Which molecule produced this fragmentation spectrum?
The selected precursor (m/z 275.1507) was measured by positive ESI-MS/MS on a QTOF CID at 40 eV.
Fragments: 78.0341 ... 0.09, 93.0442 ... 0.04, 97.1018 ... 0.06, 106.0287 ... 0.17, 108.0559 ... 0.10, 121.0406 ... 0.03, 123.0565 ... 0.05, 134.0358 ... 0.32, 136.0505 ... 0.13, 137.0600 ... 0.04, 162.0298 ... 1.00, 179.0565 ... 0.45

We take [M+H]+, so the intact neutral weighs 275.1507 - 1.0073 = 274.1434 Da.
Neutral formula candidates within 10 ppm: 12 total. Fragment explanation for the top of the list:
C14H18N4O2 +1.6 ppm, 100%
C11H22ClF3N2 +3.9 ppm, 47%
C9H19ClN8 +4.8 ppm, 88%
C9H18F4N4O +6.4 ppm, 66%
Fragment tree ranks C14H18N4O2 first (+1.6 ppm, RDBE 8).
Working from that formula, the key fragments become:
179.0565 C7H7N4O2+, loss of C7H12
162.0298 C7H4N3O2+, loss of C7H15N
136.0505 C6H6N3O+, loss of C8H13NO
134.0358 C6H4N3O+, loss of C8H15NO
108.0559 C5H6N3+, loss of C9H13NO2
97.1018 C7H13+, loss of C7H6N4O2
78.0341 C5H4N+, loss of C9H15N3O2
The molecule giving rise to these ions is O=C(NCC1CCCCC1)c1ccc2n[nH]c(=O)n2c1 (C14H18N4O2).
